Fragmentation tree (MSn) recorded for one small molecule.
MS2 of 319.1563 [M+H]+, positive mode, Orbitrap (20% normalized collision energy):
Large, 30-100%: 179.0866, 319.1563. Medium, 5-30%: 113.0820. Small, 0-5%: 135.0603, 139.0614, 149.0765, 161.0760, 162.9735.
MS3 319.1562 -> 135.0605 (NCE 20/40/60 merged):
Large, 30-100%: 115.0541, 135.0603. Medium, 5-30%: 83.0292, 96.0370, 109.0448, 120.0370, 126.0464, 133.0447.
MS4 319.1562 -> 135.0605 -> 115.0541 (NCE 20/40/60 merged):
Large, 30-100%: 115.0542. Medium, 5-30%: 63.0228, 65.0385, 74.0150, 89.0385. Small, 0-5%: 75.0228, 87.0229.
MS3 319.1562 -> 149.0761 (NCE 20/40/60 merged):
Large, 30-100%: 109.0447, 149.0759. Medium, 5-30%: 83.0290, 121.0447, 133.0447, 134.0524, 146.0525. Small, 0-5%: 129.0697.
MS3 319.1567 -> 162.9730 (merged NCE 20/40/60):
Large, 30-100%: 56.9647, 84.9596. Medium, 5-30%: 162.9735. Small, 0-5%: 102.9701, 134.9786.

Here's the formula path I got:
C16H20FN4O2+ -(C7H12N4O2)-> C9H8F+ -(FH)-> C9H7+
C16H20FN4O2+ -(C6H10N4O2)-> C10H10F+
Determine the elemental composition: C16H19FN4O2. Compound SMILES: CCn1cnnc1NC(=O)C1(c2cccc(F)c2)CCOCC1.
